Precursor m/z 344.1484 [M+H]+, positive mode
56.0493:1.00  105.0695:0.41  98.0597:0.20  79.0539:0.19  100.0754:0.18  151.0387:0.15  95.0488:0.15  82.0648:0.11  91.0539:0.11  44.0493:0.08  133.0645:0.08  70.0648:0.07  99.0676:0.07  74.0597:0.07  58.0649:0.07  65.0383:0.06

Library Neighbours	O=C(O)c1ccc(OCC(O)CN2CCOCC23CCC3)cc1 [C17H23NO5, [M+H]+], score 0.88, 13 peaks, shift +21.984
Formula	C19H21NO5
Fragments	151.0387 C8H7O3+; 105.0695 C8H9+; 100.0754 C5H10NO+; 98.0597 C5H8NO+; 95.0488 C6H7O+; 82.0648 C5H8N+; 79.0539 C6H7+; 56.0493 C3H6N+
Diagnostic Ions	91.0539 = benzyl/tropylium
Groups	carboxylic acid; alcohol; tertiary amine; benzene ring
Smiles	O=C(O)c1ccc(OCC(O)CN2CCOc3ccccc3C2)cc1
Instrument	Orbitrap ID-X
Collision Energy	NCE 60%
